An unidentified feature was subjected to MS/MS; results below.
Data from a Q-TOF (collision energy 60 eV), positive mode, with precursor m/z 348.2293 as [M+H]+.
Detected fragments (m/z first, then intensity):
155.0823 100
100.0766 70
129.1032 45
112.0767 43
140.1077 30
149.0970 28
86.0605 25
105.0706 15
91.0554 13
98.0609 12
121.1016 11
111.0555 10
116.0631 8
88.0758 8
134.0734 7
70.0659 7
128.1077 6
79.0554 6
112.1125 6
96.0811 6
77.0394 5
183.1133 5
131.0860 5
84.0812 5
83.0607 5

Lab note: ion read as [M+H]+, so M = 348.2293 - 1.0073 = 347.2220 Da.
19 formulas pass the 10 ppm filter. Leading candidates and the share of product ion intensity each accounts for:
C19H29N3O3 +3.3 ppm, 100%
C13H30N7O2P +6.2 ppm, 99%
C14H27F2N7O -7.2 ppm, 99%
C12H26FN9O2 +7.7 ppm, 99%
Formula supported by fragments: C19H29N3O3, +3.3 ppm, RDBE 7.
Here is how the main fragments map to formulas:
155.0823 C7H11N2O2+, loss of C12H19NO
140.1077 C8H14NO+, loss of C11H16N2O2
129.1032 C6H13N2O+, loss of C13H17NO2
112.0767 C6H10NO+, loss of C13H20N2O2
100.0766 C5H10NO+, loss of C14H20N2O2; methylene-morpholinium
Fragments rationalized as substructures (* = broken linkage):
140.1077 *CCC(C*)N1CCOCC1
129.1032 *CNC(=O)N1CCC(*)C1
100.0766 *C(*)N1CCOCC1
Structure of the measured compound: N-[2-(4-hydroxy-3,5-dimethylphenyl)ethyl]-3-(morpholin-4-yl)pyrrolidine-1-carboxamide, C19H29N3O3, Cc1cc(CCNC(=O)N2CCC(N3CCOCC3)C2)cc(C)c1O.
